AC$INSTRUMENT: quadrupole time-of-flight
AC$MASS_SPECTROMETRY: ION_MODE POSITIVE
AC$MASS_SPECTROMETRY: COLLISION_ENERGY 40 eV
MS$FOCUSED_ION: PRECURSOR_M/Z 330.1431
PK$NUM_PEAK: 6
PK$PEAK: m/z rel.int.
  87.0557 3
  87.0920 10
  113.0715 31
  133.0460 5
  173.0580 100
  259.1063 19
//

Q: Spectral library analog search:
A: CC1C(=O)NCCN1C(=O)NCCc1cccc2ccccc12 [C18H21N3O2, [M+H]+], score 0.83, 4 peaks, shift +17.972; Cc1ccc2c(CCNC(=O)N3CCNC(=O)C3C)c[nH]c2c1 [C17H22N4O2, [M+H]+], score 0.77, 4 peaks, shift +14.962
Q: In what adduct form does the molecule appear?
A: [M+H]+
Q: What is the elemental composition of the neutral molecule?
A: C15H18F3N3O2
Q: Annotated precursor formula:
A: C15H19F3N3O2+
Q: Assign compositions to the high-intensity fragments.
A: 259.1063 C12H14F3N2O+; 173.0580 C9H8F3+; 113.0715 C5H9N2O+
Q: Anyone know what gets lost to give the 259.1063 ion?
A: C3H5NO
Q: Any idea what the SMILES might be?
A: Cc1cc(C(F)(F)F)ccc1CNC(=O)N1CCNC(=O)C1C
